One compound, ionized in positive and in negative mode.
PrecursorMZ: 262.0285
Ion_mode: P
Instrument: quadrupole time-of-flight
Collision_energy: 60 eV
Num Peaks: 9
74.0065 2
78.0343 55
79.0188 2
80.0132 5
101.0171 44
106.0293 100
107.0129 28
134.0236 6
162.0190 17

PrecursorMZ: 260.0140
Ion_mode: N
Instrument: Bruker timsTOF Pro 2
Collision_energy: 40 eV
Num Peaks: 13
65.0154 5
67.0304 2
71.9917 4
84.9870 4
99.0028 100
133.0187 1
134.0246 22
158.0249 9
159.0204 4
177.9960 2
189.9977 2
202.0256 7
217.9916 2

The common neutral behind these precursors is 261.0212 from 262.0285 as [M+H]+, 261.0213 from 260.0140 as [M-H]-.
Write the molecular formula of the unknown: C11H7N3O3S. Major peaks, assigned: from the [M-H]- precursor, 159.0204 C8H3N2O2-; 134.0246 C7H4NO2-; 99.0028 C3H3N2S-. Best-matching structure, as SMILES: O=C(Nc1nccs1)c1cccc2[nH]c(=O)oc12. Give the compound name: 2-oxo-N-(1,3-thiazol-2-yl)-2,3-dihydro-1,3-benzoxazole-7-carboxamide.
